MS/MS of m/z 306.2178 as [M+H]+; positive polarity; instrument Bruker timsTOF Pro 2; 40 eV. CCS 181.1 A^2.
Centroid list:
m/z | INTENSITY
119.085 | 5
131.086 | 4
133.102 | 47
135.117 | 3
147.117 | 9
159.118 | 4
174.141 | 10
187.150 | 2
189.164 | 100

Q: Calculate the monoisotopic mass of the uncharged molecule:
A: 305.2103
Q: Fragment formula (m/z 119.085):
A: C9H11+
Q: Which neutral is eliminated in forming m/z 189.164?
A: C3H7N3O2
Q: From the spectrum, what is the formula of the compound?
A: C17H27N3O2
Q: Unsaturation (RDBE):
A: 6
Q: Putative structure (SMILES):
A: Cc1cc(C(C)(C)C)cc(C)c1CCNC(=O)CNC(N)=O
